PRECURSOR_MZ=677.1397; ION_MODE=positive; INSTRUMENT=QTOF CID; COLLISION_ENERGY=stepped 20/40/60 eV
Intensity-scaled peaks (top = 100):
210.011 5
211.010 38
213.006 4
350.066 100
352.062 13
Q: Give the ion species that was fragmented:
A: [2M+Na]+
Q: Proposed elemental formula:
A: C15H18FNO2S2
